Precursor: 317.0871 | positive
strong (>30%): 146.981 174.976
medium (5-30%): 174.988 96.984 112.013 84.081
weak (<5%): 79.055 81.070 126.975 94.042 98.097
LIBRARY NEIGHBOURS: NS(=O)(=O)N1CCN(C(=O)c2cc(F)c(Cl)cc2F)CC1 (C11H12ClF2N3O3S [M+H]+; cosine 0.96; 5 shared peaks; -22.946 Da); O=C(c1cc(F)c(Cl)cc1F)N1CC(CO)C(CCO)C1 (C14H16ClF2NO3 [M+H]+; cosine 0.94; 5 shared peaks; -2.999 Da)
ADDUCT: [M+H]+
NEUTRAL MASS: 316.0790
CANDIDATE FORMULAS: C14H15ClF2N2O2 (+2.6 ppm), C12H11F3N4O3 (+4.7 ppm), C11H13FN4O6 (-6.6 ppm), C10H22ClN2O3PS (+6.6 ppm), C13H17ClN2O5 (-8.8 ppm); 65 CHNOPSFCl formulas within 10 ppm
FORMULA: C14H15ClF2N2O2
FRAGMENTS: 174.976 C7H2ClF2O+; 146.981 C6H2ClF2+; 112.013 C6H2F2+
GROUPS: amide, lactam, benzene ring, aryl fluoride, aryl chloride
SMILES: CC1(C)NC(=O)CCC1NC(=O)c1cc(F)c(Cl)cc1F
INSTRUMENT: Bruker timsTOF Pro 2
COLLISION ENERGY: 60 eV
CCS: 170.0
